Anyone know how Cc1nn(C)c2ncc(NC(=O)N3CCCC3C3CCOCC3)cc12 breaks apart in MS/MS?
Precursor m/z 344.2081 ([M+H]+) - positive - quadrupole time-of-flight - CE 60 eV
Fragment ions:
Large (above 30% of base peak): m/z 189.0780 [C9H9N4O+] 148.0513 119.0246
Medium (5-30%): m/z 174.0541 121.0402 120.0565 105.0451 [C6H5N2+] 91.0292 [C5H3N2+]
Collision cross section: 187.1
